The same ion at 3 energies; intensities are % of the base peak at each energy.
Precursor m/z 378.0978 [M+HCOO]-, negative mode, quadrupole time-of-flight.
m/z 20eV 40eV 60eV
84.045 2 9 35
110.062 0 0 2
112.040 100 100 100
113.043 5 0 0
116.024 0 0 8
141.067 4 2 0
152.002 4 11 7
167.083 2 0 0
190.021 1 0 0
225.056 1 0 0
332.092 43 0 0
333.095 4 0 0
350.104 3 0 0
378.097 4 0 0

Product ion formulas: 332.092 C15H15ClN5O2-; 152.002 C6H3ClN3-; 84.045 C4H6NO-. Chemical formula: C15H16ClN5O2. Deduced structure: CNC(=O)C1CC(=O)N(C2CN(c3ncc(C#N)cc3Cl)C2)C1.
